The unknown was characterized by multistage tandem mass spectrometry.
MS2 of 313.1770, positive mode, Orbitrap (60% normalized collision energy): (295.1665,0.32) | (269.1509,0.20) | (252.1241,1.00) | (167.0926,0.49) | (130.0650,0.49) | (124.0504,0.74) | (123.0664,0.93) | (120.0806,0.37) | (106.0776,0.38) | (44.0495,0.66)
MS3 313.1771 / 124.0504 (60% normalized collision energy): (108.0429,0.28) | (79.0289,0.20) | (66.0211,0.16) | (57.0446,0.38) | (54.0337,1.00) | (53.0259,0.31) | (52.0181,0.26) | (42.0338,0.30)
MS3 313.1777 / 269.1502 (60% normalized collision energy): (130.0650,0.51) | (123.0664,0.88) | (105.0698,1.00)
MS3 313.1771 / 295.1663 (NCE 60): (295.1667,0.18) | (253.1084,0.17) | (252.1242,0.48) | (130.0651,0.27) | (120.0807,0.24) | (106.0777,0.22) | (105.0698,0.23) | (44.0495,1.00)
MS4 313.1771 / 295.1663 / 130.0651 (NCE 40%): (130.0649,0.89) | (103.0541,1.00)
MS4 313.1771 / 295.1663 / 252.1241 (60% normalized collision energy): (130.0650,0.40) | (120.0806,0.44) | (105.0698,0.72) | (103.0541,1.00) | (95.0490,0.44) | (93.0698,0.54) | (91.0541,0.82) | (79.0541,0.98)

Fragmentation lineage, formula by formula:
C16H21N6O+, minus C2H4O gives C14H17N6+
C16H21N6O+, minus H2O gives C16H19N6+, minus C2H5N gives C14H14N5+
ADDUCT: [M+H]+
FORMULA: C16H20N6O
SMILES: Cc1cc(C)cc(Nc2nc(NCCO)c3cnn(C)c3n2)c1
